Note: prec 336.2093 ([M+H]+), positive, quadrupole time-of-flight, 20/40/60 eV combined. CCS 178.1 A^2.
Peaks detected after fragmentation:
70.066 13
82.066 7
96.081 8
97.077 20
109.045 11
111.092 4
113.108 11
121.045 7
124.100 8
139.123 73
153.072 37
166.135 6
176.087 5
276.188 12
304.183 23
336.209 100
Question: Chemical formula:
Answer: C18H26FN3O2
Question: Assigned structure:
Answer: COC(C)(C(=O)N1CC(N2CCN(C)CC2)C1)c1ccccc1F
